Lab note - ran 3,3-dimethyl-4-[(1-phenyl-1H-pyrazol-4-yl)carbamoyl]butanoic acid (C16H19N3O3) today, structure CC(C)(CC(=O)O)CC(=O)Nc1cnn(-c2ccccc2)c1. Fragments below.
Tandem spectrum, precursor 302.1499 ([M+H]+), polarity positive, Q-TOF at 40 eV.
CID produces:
+++ (over 30%) at m/z 160.0877 [C9H10N3+], 158.0721 [C9H8N3+], 83.0490 [C5H7O+], 106.0655, 133.0764, 73.0649 [C4H9O+], 143.0611 [C9H7N2+], 116.0496, 104.0498.
++ (5 to 30%) at m/z 115.0756 [C6H11O2+], 69.0701 [C5H9+], 186.0664 [C10H8N3O+], 97.0650 [C6H9O+], 284.1396 [C16H18N3O2+], 214.1344 [C13H16N3+], 131.0608.
CCS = 176.1
